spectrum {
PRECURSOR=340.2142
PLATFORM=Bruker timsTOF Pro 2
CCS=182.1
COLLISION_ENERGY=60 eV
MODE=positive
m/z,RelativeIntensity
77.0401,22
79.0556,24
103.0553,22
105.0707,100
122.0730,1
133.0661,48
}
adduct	[M+H]+
formula	C19H25N5O
fragments	133.0661 C9H9O+, 105.0707 C8H9+, 77.0401 C6H5+
diagnostic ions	77.0401 = phenyl
groups	amide; benzene ring; piperazine; pyrimidine
smiles	Cc1ccc(C(=O)N2CCN(c3ccnc(N(C)C)n3)CC2)cc1C
